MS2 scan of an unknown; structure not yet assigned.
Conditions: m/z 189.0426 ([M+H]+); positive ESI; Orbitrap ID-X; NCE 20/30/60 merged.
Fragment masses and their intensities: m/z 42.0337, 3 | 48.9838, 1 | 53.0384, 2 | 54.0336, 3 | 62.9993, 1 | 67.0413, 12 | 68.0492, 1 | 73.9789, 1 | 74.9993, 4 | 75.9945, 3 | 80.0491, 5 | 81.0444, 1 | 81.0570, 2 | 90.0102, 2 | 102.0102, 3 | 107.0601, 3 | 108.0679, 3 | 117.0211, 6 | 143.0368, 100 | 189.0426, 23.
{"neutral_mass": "188.0353", "precursor_ion": "C7H10ClN2O2+", "fragments": "143.0368 C6H8ClN2+; 117.0211 C4H6ClN2+; 108.0679 C6H8N2+; 107.0601 C6H7N2+", "neutral_losses": "CH2O2 (formic acid (or H2O + CO)) to 143.0368", "formula": "C7H9ClN2O2", "rdbe": "4", "groups": "carboxylic acid, pyrazole, aryl chloride", "smiles": "Cc1c(Cl)cnn1C(C)C(=O)O"}
